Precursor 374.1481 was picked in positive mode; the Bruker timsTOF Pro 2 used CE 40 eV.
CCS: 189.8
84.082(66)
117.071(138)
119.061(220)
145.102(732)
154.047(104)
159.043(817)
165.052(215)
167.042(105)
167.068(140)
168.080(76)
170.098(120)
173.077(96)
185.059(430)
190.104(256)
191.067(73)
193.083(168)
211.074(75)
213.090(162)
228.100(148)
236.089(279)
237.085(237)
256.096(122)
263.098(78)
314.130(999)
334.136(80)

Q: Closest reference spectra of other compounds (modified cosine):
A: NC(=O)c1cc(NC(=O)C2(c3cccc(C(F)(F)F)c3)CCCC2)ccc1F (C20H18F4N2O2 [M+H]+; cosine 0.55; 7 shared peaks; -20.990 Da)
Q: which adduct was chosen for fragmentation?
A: [M+H]+
Q: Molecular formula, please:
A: C20H18F3N3O
Q: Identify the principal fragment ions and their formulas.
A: 314.130 C20H16N3O+; 256.096 C13H13F3NO+; 237.085 C12H11F2N2O+; 236.089 C13H12F2NO+; 228.100 C12H13F3N+; 213.090 C12H12F3+; 185.059 C10H8F3+; 159.043 C8H6F3+
Q: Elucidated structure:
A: N#Cc1ccc(NC(=O)N2CCCCC2c2cccc(C(F)(F)F)c2)cc1
